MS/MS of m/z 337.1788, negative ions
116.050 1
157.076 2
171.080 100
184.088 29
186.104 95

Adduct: [M-H]-
Formula: C18H22N6O
Fragments: 186.104 C11H12N3-, 184.088 C11H10N3-
Smiles: Cc1ccccc1-c1cc(NC(=O)NCCCn2ccnc2)n(C)n1
Instrument: Bruker timsTOF Pro 2
Collision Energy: 40 eV
Ccs: 193.7
